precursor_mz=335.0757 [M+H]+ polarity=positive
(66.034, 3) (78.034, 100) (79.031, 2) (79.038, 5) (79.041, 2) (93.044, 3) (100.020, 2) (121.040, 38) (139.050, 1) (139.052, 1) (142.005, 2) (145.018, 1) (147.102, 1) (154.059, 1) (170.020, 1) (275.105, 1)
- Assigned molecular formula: C15H9F3N4O2
- Main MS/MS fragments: 121.040 C6H5N2O+; 93.044 C5H5N2+; 78.034 C5H4N+
- Predicted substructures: amide; nitrile; benzene ring; pyridine; trifluoromethyl
- Canonical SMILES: N#Cc1ccc(NC(=O)c2ccc(C(N)=O)cn2)cc1C(F)(F)F
- Instrument: Bruker timsTOF Pro 2
- CE: 60 eV
- Collision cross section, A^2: 184.3
